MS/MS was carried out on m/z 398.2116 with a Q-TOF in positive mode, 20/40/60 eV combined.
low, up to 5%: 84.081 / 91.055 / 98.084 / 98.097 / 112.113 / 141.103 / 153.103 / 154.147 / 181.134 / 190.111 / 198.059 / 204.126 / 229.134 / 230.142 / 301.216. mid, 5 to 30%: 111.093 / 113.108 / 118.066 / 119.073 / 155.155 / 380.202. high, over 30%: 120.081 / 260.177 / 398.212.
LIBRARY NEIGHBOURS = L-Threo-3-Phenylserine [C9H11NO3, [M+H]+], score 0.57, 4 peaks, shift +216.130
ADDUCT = [M+H]+
NEUTRAL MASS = 397.2035
CANDIDATE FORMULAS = C19H31N3O4S (+2.0 ppm), C14H32ClN7O2S (+4.2 ppm), C18H34Cl2FN3O (-5.0 ppm); 64 CHNOPSFCl formulas within 10 ppm
FORMULA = C19H31N3O4S
NEUTRAL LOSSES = H2O (water) to 380.202
SMILES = Cc1ccccc1N(CC(=O)N1CCN(CC(C)(C)O)C(C)C1)S(C)(=O)=O
